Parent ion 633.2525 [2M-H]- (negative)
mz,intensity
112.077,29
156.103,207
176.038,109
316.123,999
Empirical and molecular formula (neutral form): C14H23NO5S
Structure, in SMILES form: C1(C(=O)NC2(C)CCCCC2C(=O)O)CCS(=O)(=O)CC1
Instrument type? Bruker timsTOF Pro 2
CE: 60 eV
CCS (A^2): 265.8
